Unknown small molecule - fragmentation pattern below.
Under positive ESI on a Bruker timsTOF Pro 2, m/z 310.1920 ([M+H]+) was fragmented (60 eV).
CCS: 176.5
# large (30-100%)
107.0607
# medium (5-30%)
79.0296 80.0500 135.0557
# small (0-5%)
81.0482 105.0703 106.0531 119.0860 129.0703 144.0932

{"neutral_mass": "309.1841", "formula": "C19H23N3O", "smiles": "Cc1ccc(C)c(C2CCCN2C(=O)CCc2cnccn2)c1"}
